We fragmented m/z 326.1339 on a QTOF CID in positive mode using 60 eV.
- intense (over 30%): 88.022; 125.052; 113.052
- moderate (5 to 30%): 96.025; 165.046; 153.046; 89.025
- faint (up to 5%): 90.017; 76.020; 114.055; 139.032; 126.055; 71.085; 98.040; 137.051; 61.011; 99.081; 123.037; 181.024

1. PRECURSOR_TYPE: [M+H]+
2. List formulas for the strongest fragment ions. 125.052 C6H6FN2+; 113.052 C5H6FN2+; 88.022 C3H6NS+
3. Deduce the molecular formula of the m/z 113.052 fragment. C5H6FN2+
4. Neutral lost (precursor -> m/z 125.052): C9H15NO2S
5. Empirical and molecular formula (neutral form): C15H20FN3O2S
6. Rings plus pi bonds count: 7
7. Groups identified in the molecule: amide, thioether, pyridine, aryl fluoride
8. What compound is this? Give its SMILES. CC(C)(C)CC(=O)N1CSCC1C(=O)Nc1ccc(F)cn1
9. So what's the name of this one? 3-(3,3-dimethylbutanoyl)-N-(5-fluoropyridin-2-yl)-1,3-thiazolidine-4-carboxamide
